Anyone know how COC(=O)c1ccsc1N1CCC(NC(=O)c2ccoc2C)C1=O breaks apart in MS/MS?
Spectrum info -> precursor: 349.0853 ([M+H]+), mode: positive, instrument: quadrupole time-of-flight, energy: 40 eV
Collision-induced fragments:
{"msms": [[144.0852,100],[157.0768,99],[147.0808,67],[112.1146,36],[179.0297,18,"C8H7N2OS+"],[110.0945,18],[109.0290,18,"C6H5O2+"],[149.0866,15],[159.0809,14],[131.0682,13],[150.0912,11,"C9H12NO+"],[190.1215,10]]}
Ion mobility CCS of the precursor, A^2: 253.8
